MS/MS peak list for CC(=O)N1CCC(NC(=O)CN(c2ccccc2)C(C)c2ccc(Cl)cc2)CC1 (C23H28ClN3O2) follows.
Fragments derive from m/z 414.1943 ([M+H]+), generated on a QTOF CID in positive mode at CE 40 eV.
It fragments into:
- INTERMEDIATE, 5-30%: 84.0811 103.0543 244.0892
- DOMINANT, 30-100%: 106.0654 126.0916 139.0313 143.1182
CCS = 198.2
